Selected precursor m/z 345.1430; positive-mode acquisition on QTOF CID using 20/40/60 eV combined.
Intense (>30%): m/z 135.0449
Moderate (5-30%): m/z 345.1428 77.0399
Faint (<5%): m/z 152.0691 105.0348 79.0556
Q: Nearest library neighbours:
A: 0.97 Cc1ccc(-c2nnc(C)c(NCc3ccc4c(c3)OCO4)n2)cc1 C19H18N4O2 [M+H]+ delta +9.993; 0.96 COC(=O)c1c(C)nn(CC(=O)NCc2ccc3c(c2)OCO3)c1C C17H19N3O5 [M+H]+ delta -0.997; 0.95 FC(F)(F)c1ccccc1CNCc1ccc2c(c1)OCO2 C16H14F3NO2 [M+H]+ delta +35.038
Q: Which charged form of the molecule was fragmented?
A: [M+H]+
Q: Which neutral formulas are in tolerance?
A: C19H21FN2OS (-0.4 ppm), C16H19F3N2O3 (+2.8 ppm), C12H18F2N8S (+4.1 ppm), C16H22ClF5 (+7.9 ppm), C11H18ClFN10 (-9.1 ppm); 72 CHNOPSFCl formulas within 10 ppm
Q: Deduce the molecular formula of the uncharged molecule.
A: C16H19F3N2O3
Q: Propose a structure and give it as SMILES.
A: CC(=O)N1CC(NCc2cccc3c2OCO3)CCC1C(F)(F)F
Q: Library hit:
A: 1-(5-{[(1,3-dioxaindan-4-yl)methyl]amino}-2-(trifluoromethyl)piperidin-1-yl)ethan-1-one
